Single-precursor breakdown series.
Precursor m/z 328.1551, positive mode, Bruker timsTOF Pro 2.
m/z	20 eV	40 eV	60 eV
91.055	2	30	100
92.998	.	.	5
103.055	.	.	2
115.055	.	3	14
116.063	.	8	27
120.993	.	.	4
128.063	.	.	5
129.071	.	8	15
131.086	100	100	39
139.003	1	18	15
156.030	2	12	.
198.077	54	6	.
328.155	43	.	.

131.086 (C10H11+) dominates at low energy and 91.055 (C7H7+) at high energy.
1. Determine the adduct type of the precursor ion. [M+H]+
2. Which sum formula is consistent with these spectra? C19H21NO4
3. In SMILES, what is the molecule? CCCN(C(=O)c1cc(C(=O)O)co1)C1CCc2ccccc2C1
